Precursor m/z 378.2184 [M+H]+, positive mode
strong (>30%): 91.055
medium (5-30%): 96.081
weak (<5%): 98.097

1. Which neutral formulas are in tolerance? C16H27N9S (+0.3 ppm), C20H28FN3O3 (-0.9 ppm), C23H27N3O2 (+2.1 ppm), C21H32NO3P (-2.3 ppm), C20H31N3O2S (-6.8 ppm); 44 CHNOPSFCl formulas within 10 ppm
2. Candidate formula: C23H27N3O2
3. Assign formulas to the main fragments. 96.081 C6H10N+; 91.055 C7H7+
4. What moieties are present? amide, lactam, tertiary amine, benzene ring, piperidine
5. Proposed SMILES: CC1(C(=O)Nc2ccc3c(c2)NC(=O)CC3)CCN(Cc2ccccc2)CC1
6. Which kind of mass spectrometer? Bruker timsTOF Pro 2
7. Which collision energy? 60 eV
8. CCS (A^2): 207.6
